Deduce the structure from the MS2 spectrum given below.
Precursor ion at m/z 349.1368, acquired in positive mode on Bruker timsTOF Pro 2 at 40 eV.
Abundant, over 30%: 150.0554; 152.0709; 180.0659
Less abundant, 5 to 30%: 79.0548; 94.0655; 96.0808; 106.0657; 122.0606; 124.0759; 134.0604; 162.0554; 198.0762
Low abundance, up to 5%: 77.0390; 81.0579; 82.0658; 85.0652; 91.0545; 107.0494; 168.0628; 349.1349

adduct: [M+H]+
formula: C18H18F2N2O3
smiles: n1c(C(=O)N2CCc3c(F)cc(F)cc3C2)coc1C1CCOCC1
